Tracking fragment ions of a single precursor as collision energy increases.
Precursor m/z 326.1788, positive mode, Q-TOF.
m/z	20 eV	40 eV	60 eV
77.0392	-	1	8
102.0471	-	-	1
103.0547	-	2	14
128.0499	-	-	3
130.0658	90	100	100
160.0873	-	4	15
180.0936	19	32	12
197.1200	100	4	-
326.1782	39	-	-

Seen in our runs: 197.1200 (C9H14FN4+) tops the low-energy scan, 130.0658 (C9H8N+) tops the high-energy scan.
Adduct	[M+H]+
Fragments	197.1200 C9H14FN4+, 180.0936 C9H11FN3+, 160.0873 C9H10N3+, 130.0658 C9H8N+
Formula	C18H20FN5
Name	{[(2S,4S)-4-fluoro-1-(pyridazin-3-yl)pyrrolidin-2-yl]methyl}[(1H-indol-4-yl)methyl]amine
Smiles	FC1CC(CNCc2cccc3[nH]ccc23)N(c2cccnn2)C1
